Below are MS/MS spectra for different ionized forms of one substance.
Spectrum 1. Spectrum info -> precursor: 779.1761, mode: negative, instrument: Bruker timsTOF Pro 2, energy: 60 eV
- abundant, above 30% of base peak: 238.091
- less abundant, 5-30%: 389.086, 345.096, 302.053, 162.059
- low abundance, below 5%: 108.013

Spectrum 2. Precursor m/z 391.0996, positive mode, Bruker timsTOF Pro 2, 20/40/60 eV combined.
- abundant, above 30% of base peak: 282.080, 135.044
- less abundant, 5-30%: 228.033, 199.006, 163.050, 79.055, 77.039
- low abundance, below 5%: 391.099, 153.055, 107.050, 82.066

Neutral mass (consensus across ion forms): 390.0917 from 779.1761 as [2M-H]-, 390.0923 from 391.0996 as [M+H]+
Q: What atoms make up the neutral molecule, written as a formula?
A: C15H22N2O6S2
Q: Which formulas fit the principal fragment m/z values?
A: from the [2M-H]- precursor, 302.053 C12H16NO4S2-; 238.091 C12H16NO2S-; 162.059 C6H12NO2S-; 108.013 C2H6NO2S-
Q: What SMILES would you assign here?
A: Cc1cc(S(=O)(=O)N2CCCC(S(=O)(=O)N(C)C)C2)ccc1C(=O)O
Q: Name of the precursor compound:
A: 4-{[3-(dimethylsulfamoyl)piperidin-1-yl]sulfonyl}-2-methylbenzoic acid
